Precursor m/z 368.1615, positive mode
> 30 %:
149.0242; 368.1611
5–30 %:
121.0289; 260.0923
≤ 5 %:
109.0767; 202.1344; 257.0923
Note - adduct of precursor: [M+H]+
Monoisotopic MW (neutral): 367.1532
Formulas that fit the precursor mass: C20H21N3O4 (+2.8 ppm), C12H26Cl2F3N5 (+6.8 ppm), C17H31ClFNS2 (-7.7 ppm), C19H24F2NO2P (+8.0 ppm); 72 CHNOPSFCl formulas within 10 ppm
Empirical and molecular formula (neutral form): C20H21N3O4
Write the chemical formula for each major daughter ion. 260.0923 C14H14NO4+; 149.0242 C8H5O3+; 121.0289 C7H5O2+
Structure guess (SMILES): Cc1ccnc(NC(=O)C2CCN(C(=O)c3ccc4c(c3)OCO4)CC2)c1
Instrument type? Bruker timsTOF Pro 2
Which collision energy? stepped 20/40/60 eV
Collision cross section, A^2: 183.7
